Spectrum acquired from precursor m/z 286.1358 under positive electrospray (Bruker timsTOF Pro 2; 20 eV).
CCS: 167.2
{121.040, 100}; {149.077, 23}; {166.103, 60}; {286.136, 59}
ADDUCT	[M+H]+
FORMULA	C16H16FN3O
PRECURSOR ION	C16H17FN3O+
SMILES	C1CC(c2ccc(F)cc2)N(C(=O)Nc2cccnc2)C1
